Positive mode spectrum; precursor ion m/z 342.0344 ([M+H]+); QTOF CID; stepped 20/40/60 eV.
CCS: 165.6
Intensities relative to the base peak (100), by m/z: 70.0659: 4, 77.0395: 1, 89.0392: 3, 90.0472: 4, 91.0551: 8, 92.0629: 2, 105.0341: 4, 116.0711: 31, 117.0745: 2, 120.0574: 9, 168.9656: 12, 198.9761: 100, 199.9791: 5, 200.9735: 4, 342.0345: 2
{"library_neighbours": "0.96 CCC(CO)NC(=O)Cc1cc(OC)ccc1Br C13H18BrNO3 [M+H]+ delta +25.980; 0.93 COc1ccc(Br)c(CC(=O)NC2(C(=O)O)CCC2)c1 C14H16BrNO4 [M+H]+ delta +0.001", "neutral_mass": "341.0263", "formula": "C14H16BrNO4", "precursor_ion": "C14H17BrNO4+", "fragments": "198.9761 C8H8BrO+; 168.9656 C7H6Br+; 116.0711 C5H10NO2+", "smiles": "COc1ccc(Br)c(CC(=O)N(CC(=O)O)C2CC2)c1"}
